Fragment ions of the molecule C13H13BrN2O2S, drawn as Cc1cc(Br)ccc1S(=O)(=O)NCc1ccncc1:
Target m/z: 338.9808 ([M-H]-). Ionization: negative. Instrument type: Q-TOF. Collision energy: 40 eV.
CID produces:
strong (>30%): 78.9172 [Br-] 168.9666 [C7H6Br-]
medium (5-30%): 232.9250 232.9307
weak (<5%): 171.0228 [C6H7N2O2S-] 171.9629
